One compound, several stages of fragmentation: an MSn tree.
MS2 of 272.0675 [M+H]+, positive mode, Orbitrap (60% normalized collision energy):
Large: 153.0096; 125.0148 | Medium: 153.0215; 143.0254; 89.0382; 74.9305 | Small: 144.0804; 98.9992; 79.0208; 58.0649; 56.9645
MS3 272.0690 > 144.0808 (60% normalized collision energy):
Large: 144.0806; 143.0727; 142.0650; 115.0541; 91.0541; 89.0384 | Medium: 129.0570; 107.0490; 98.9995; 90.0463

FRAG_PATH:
C12H15ClNO4+ -(C2H5ClO4)-> C10H10N+
- Formula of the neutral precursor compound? C12H14ClNO4
- What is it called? 3-[(3-chloro-4-methylphenyl)formamido]-2-hydroxy-2-methylpropanoic acid
- Any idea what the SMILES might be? Cc1ccc(C(=O)NCC(C)(O)C(=O)O)cc1Cl
